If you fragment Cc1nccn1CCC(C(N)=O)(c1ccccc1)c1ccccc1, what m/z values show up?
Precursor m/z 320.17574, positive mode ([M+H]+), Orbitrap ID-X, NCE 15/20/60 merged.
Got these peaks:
strong	182.09672 [C13H12N+] 238.12300 [C16H16NO+]
medium	91.05405 104.04933 [C7H6N+] 115.05412 117.06976 132.04439 [C8H6NO+] 210.09191 [C14H12NO+] 320.17637 [C20H22N3O+]
weak	83.06019 [C4H7N2+]
